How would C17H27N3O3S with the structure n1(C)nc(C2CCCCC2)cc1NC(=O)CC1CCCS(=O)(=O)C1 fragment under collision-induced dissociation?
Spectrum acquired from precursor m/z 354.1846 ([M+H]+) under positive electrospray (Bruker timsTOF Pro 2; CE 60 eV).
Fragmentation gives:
strong (>30%): 98.0718 [C4H8N3+] 180.1505 [C10H18N3+]
medium (5-30%): 81.0708 [C6H9+] 147.0483 [C6H11O2S+] 83.0866 [C6H11+] 81.0457 [C4H5N2+] 79.0550 [C6H7+]
weak (<5%): 83.0489 [C5H7O+] 164.0825 [C8H10N3O+] 246.1610 [C14H20N3O+] 136.0876 [C7H10N3+] 218.1667 [C13H20N3+] 178.1343 [C10H16N3+] 77.0394 [C6H5+]
Collision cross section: 189.0
